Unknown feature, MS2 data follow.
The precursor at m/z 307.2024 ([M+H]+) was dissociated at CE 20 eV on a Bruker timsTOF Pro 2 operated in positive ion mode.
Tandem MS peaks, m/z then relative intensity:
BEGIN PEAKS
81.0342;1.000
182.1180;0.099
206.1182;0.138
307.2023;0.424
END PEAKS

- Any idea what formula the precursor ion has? C17H27N2O3+
- What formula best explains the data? C17H26N2O3
- SMILES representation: O=C(NCC1CCCO1)N(Cc1ccoc1)C1CCCCC1
